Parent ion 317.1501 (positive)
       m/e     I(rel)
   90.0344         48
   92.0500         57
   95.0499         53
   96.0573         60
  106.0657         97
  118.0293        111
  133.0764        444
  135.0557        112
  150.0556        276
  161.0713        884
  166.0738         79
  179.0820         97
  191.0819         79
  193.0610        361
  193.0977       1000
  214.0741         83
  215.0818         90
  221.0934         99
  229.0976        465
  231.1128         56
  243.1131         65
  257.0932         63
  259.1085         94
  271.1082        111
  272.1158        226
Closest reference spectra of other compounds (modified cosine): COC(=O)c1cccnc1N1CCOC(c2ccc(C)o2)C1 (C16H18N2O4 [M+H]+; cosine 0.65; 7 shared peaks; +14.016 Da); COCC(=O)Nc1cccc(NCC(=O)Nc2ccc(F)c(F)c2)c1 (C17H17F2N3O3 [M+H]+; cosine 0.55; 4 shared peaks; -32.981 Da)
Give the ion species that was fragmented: [M+H]+
Formula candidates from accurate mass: C17H20N2O4 (+1.6 ppm), C14H24ClF3O2 (+3.6 ppm), C13H24F3O3P (+4.1 ppm), C7H19ClF2N10 (-7.1 ppm), C13H26ClFO5 (-7.8 ppm); 46 CHNOPSFCl formulas within 10 ppm
Formula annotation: C17H20N2O4
Annotate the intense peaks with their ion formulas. 229.0976 C13H13N2O2+, 193.0977 C10H13N2O2+, 161.0713 C9H9N2O+
Elucidated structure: COC(=O)c1ccc(N2CCOC(c3ccc(C)o3)C2)nc1C
Which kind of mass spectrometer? Bruker timsTOF Pro 2
CE: 40 eV
Collision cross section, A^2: 172.8
